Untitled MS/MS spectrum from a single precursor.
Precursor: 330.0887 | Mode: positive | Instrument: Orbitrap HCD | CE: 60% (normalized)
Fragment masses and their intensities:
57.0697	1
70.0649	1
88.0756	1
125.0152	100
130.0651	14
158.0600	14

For [M+H]+ the neutral molecule weighs 330.0887 - 1.0073 = 329.0814.
Within 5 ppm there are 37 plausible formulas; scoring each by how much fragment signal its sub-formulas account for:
C16H12FN3O4 +0.7 ppm, 100%
C17H16NO4P -0.8 ppm, 100%
C13H17Cl2N5O +1.2 ppm, 100%
C18H16ClNO3 -1.4 ppm, 100%
C13H13F2N3O5 -2.7 ppm, 100%
The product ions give C18H16ClNO3 and C16H12FN3O4 the same support; formula: C18H16ClNO3 (-1.4 ppm, RDBE 11).
Formulas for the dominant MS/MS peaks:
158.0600 C10H8NO+, loss of C8H9ClO2
130.0651 C9H8N+, loss of C9H9ClO3
125.0152 C7H6Cl+, loss of C11H11NO3; chlorobenzyl
Assign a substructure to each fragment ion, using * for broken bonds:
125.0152 *Cc1ccccc1Cl
Annotation: CC(=O)CC1(O)C(=O)N(Cc2ccccc2Cl)c2ccccc21, C18H16ClNO3
